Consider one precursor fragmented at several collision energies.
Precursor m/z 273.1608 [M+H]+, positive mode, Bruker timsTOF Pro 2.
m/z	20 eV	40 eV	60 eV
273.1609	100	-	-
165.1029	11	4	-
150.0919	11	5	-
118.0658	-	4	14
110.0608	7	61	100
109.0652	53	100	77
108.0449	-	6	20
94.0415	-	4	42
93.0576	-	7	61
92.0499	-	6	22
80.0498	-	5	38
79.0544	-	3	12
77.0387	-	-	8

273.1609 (C16H21N2O2+) rules the low-energy spectrum, and 110.0608 (C6H8NO+) rules the high-energy one.
fragments	165.1029 C9H13N2O+; 150.0919 C9H12NO+; 118.0658 C8H8N+; 110.0608 C6H8NO+; 109.0652 C7H9O+; 108.0449 C6H6NO+; 94.0415 C6H6O+; 93.0576 C6H7N+
formula	C16H20N2O2
smiles	CCc1ccc(CNC2CCOC2c2cccnc2)o1
